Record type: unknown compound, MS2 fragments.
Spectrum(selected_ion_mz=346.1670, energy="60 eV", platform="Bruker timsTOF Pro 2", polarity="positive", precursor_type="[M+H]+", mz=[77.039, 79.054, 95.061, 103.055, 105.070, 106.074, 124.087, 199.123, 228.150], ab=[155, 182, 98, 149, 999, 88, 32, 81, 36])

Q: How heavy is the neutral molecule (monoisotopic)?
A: 345.1590
Q: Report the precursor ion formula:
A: C20H20N5O+
Q: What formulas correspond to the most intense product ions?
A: 105.070 C8H9+, 79.054 C6H7+, 77.039 C6H5+
Q: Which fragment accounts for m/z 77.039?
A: C6H5+
Q: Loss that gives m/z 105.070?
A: C12H11N5O
Q: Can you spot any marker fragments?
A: 77.039 = phenyl
Q: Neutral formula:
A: C20H19N5O
Q: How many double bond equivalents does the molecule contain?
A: 14
Q: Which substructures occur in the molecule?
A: amide, nitrile, benzene ring, imidazole
Q: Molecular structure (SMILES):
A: N#Cc1c[nH]c(C(=O)N2CCc3c(ncn3CCc3ccccc3)C2)c1
